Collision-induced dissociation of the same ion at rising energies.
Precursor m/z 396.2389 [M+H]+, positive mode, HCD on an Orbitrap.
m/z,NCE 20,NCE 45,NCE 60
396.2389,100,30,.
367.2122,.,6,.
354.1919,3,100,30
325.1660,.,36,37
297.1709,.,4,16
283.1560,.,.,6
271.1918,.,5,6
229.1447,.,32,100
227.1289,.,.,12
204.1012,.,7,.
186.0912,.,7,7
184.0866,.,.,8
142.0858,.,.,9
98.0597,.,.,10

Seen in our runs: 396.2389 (C22H30N5O2+) tops the low-energy scan, 229.1447 (C13H17N4+) tops the high-energy scan.
Question: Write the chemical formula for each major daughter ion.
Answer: 354.1919 C19H24N5O2+, 325.1660 C18H21N4O2+, 297.1709 C17H21N4O+, 229.1447 C13H17N4+, 227.1289 C13H15N4+
Question: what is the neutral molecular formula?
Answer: C22H29N5O2
Question: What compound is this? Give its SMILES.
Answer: C(C)(C)n1c(N2CC3CN(C(=O)C4CCC(=O)NC4)CC3C2)nc2ccccc21
Question: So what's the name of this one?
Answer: 5-{5-[1-(propan-2-yl)-1H-1,3-benzodiazol-2-yl]-octahydropyrrolo[3,4-c]pyrrole-2-carbonyl}piperidin-2-one
